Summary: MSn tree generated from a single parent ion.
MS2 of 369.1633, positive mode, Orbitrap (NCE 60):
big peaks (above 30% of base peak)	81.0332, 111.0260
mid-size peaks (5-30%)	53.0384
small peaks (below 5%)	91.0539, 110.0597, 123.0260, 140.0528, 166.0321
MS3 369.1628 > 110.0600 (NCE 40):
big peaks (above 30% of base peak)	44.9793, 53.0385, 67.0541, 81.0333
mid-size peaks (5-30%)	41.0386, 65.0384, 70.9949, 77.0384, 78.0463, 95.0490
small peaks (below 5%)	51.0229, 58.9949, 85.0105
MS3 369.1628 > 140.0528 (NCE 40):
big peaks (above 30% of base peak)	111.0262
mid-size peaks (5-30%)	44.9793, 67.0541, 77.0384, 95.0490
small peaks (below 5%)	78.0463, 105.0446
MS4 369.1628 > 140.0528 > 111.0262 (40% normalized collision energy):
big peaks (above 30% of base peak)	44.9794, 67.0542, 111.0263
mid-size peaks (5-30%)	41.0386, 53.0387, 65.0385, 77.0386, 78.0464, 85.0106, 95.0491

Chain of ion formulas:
C21H25N2O2S+ -(C15H17NOS)-> C6H8NO+
C21H25N2O2S+ -(C14H15NO2)-> C7H10NS+ -(CH3N)-> C6H7S+
Adduct	[M+H]+
Formula	C21H24N2O2S
Smiles	O=C(NCCCc1ccccc1)N(CCc1cccs1)Cc1ccco1
